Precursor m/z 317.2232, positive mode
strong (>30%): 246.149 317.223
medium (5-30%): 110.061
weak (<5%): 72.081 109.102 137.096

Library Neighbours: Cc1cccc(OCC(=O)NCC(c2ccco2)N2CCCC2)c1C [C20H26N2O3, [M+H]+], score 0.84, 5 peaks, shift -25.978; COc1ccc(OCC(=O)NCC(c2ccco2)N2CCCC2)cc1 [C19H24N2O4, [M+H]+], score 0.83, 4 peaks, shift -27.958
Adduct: [M+H]+
Neutral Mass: 316.2151
Formula: C19H28N2O2
Fragments: 246.149 C15H20NO2+; 110.061 C6H8NO+
Neutral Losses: C4H9N (pyrrolidine) to 246.149
Smiles: O=C(CC1CC2CCC1C2)NCC(c1ccco1)N1CCCC1
Instrument: Bruker timsTOF Pro 2
Collision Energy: 20 eV
Ccs: 181.0
